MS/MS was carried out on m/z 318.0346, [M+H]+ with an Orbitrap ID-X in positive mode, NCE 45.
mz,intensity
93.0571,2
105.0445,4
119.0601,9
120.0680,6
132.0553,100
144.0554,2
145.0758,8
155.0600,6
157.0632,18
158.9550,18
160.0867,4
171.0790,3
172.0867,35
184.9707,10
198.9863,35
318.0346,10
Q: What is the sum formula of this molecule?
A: C13H12BrN5
Q: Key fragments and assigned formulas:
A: 198.9863 C7H8BrN2+, 172.0867 C10H10N3+, 132.0553 C7H6N3+
Q: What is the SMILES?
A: N#Cc1cc(N2CC(Cn3cc(Br)cn3)C2)ccn1
Q: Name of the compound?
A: 4-{3-[(4-bromo-1H-pyrazol-1-yl)methyl]azetidin-1-yl}pyridine-2-carbonitrile
